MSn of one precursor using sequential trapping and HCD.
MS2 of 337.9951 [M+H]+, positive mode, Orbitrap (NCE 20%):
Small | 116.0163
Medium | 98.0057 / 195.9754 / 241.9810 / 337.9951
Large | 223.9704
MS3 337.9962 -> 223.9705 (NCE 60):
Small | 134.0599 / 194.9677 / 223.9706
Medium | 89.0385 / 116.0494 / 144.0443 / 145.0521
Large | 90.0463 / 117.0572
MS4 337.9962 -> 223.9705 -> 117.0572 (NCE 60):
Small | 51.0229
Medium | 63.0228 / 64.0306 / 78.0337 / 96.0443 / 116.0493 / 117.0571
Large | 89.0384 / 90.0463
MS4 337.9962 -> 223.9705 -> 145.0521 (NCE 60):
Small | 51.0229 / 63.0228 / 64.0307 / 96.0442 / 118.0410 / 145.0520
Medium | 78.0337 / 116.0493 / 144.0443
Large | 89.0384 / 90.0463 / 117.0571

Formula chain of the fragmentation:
C13H13BrN3OS+ -(C4H6N2S)-> C9H7BrNO+ -(CBrO)-> C8H7N+
C13H13BrN3OS+ -(C4H6N2S)-> C9H7BrNO+ -(Br)-> C9H7NO+
{"formula": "C13H12BrN3OS", "smiles": "O=C(NCc1nccs1)c1cc(Br)cnc1C1CC1"}
